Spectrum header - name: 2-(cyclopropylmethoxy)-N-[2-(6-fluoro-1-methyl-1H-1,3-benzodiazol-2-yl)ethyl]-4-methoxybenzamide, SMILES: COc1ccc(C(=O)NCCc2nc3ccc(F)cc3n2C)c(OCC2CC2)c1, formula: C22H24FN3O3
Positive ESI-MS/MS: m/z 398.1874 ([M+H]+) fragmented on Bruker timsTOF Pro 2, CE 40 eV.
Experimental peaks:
**Abundant, above 30% of base peak** 151.0399 [C8H7O3+] / 177.0833 [C10H10FN2+]
**Less abundant, 5-30%** 163.0397 [C9H7O3+] / 194.1097 [C10H13FN3+] / 205.0865 [C12H13O3+] / 219.1294 / 220.0891 [C11H11FN3O+] / 231.1298
CCS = 200.6
